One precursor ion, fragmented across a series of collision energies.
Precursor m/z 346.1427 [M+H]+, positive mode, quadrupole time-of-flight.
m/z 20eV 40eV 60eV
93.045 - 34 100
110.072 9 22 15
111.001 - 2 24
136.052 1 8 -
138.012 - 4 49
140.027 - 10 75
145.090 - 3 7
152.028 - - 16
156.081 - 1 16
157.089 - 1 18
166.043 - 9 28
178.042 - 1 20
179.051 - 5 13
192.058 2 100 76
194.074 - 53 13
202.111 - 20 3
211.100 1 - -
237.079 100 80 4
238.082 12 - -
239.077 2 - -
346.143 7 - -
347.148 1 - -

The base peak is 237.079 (C12H14ClN2O+) when the collision energy is low and 93.045 (C5H5N2+) when it is high.
1. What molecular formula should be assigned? C17H20ClN5O
2. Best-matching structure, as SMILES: O=C(NCc1cnccn1)NCC1CCN(c2ccc(Cl)cc2)C1
